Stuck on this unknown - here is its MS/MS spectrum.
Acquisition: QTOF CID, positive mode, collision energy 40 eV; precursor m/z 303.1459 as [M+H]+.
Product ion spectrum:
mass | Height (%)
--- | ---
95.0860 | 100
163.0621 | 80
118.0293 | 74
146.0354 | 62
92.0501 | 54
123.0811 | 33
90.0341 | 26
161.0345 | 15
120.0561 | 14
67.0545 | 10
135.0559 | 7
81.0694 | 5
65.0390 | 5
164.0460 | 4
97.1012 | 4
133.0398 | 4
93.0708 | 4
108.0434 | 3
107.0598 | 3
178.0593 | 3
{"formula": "C15H18N4O3", "smiles": "CC1(NC(=O)c2ccc3[nH]nnc3c2)CCCCC1C(=O)O"}
